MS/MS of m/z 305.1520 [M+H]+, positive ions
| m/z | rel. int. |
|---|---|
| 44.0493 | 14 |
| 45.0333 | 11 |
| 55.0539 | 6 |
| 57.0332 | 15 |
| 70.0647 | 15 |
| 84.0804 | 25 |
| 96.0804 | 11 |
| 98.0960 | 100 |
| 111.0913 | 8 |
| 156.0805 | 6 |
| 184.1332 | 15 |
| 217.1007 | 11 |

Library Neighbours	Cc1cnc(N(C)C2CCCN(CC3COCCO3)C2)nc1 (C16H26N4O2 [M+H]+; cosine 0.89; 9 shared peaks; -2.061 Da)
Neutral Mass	304.1457
Formula	C13H24N2O4S
Precursor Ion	C13H25N2O4S+
Rdbe	3
Name	N-{1-[(1,4-dioxan-2-yl)methyl]piperidin-3-yl}cyclopropanesulfonamide
Smiles	C1CC1S(=O)(=O)NC1CCCN(CC2COCCO2)C1
Instrument	Orbitrap ID-X
Collision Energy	NCE 60%
